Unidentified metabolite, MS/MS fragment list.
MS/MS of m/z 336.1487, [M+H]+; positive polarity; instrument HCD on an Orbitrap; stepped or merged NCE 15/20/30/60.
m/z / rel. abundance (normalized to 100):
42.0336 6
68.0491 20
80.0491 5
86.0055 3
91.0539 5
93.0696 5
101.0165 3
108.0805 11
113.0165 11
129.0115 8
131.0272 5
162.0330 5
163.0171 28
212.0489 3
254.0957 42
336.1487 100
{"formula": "C15H21N5O2S", "smiles": "C12CCC(CC(n3cc(C)cn3)C1)N2S(=O)(=O)c1cn(C)cn1"}
